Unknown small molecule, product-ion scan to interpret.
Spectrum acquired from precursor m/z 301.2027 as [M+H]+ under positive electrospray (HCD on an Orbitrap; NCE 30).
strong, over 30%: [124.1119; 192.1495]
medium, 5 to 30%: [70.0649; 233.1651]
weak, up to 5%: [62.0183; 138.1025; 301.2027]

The [M+H]+ assignment implies a neutral mass of 301.2027 - 1.0073 = 300.1954 Da.
Candidates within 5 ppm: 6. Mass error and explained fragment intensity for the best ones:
C9H26ClFN8 +0.4 ppm, 60%
C17H24N4O +1.4 ppm, 99%
C14H25FN4O2 -2.4 ppm, 95%
C15H29N2O2P -4.1 ppm, 34%
Consensus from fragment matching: C17H24N4O (+1.4 ppm error, RDBE 8).
Top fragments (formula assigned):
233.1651 C14H21N2O+, loss of C3H4N2
192.1495 C11H18N3+, loss of C6H7NO
124.1119 C8H14N+, loss of C9H11N3O
70.0649 C4H8N+, loss of C13H17N3O
Structural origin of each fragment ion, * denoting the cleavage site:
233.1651 *CCN1CCCC(COc2cccc(C)n2)C1
192.1495 *CC1CCCN(CCn2cccn2)C1
124.1119 *CCN1CCCC(C*)C1
We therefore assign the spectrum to Cc1cccc(OCC2CCCN(CCn3cccn3)C2)n1, a compound of formula C17H24N4O.
